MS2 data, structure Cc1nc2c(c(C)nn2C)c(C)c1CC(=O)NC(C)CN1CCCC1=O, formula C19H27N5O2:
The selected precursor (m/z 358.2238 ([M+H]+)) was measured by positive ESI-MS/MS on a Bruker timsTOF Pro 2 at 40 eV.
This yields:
BEGIN PEAKS
mz=188.119 int=100 [C11H14N3+]
mz=126.092 int=24 [C7H12NO+]
mz=216.114 int=8 [C12H14N3O+]
END PEAKS
CCS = 186.1
